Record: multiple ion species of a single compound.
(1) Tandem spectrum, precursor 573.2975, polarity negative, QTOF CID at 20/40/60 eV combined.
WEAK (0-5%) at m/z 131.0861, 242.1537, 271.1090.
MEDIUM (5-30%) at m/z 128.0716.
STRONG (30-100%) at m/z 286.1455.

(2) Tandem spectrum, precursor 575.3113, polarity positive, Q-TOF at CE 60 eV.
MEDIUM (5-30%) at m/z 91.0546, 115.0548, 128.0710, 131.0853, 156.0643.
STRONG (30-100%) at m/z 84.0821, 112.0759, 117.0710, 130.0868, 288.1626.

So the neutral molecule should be 287.1524 from 573.2975 as [2M-H]-; 287.1520 from 575.3113 as [2M+H]+.
FORMULA: C17H21NO3
FRAGMENTS: from the [2M+H]+ precursor, 288.1626 C17H22NO3+; 130.0868 C6H12NO2+; 117.0710 C9H9+; 112.0759 C6H10NO+; 84.0821 C5H10N+
SMILES: CC1(C(=O)O)CCN(C(=O)CCC=Cc2ccccc2)C1
